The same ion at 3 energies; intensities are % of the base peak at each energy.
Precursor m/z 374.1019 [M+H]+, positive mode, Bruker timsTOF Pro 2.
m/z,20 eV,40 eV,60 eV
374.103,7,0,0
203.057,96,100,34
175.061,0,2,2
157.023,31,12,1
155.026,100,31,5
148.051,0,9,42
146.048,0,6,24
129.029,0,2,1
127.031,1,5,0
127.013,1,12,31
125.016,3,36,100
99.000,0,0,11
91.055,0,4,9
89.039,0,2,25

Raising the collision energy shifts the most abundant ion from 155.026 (C8H8ClO+) to 125.016 (C7H6Cl+).
Question: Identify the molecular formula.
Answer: C17H16ClN5O3
Question: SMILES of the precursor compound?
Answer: COc1ccc(Cl)cc1CNC(=O)c1cnn(-c2ccc(=O)[nH]n2)c1C
Question: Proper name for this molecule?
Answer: N-[(5-chloro-2-methoxyphenyl)methyl]-5-methyl-1-(6-oxo-1,6-dihydropyridazin-3-yl)-1H-pyrazole-4-carboxamide
